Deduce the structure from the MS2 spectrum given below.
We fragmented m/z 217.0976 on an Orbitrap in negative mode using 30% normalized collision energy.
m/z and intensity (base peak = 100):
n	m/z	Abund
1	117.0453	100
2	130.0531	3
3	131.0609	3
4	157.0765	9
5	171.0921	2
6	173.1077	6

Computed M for [M-H]-: 217.0976 + 1.0073 = 218.1049
Mass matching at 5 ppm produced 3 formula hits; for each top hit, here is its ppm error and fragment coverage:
C7H15ClN6 +0.9 ppm, 0%
C7H14F4N2O +3.0 ppm, 0%
C12H14N2O2 -3.0 ppm, 100%
C12H14N2O2 accounts for m/z 157.0765 as C10H9N2-, something the runner-up C7H15ClN6 cannot do.
Looks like C12H14N2O2 is the answer: fragments fit, -3.0 ppm, RDBE 7.
My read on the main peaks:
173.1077 C11H13N2-, loss of carbon dioxide (CO2)
157.0765 C10H9N2-, loss of C2H4O2
117.0453 C7H5N2-, loss of C5H8O2
Interpreted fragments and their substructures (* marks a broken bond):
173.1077 *C(C(C)C)n1cnc2ccccc21
117.0453 *n1cnc2ccccc21
All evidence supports C12H14N2O2 with the connectivity CC(C)C(C(=O)O)n1cnc2ccccc21.
Positional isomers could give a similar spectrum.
